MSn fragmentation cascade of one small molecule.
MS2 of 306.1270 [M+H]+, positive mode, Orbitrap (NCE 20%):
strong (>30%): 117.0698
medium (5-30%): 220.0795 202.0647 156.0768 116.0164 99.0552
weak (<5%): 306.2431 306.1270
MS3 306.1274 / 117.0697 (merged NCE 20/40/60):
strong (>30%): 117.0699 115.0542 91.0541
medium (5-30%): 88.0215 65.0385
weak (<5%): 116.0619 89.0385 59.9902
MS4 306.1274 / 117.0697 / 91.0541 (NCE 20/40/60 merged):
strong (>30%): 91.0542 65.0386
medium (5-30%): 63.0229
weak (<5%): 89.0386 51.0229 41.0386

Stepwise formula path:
C15H20N3O2S+, minus C6H11N3O2S gives C9H9+, minus C2H2 gives C7H7+
1. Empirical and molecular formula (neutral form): C15H19N3O2S
2. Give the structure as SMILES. O=C1NCCN1C(=O)N1CCSC(c2ccccc2)CC1
